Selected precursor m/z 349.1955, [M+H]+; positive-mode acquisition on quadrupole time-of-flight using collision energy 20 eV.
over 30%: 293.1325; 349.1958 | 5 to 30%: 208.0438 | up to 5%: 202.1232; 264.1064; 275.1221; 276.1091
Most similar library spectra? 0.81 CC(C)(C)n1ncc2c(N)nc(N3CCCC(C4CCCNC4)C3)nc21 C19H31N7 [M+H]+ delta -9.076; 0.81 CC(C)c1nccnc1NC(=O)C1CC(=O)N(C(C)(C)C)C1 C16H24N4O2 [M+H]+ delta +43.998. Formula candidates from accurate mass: C19H28N2O2S (+3.1 ppm), C14H29ClN6S (+5.5 ppm), C16H26F2N2O4 (+6.2 ppm), C21H29ClO2 (+7.5 ppm), C10H27F2N6O3P (+9.2 ppm); 40 CHNOPSFCl formulas within 10 ppm. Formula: C19H28N2O2S. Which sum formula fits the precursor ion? C19H29N2O2S+. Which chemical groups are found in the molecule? amide, thioether, benzene ring, piperidine. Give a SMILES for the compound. O=C(c1cccc(CSCC(=O)NC(C)(C)C)c1)N1CCCCC1.
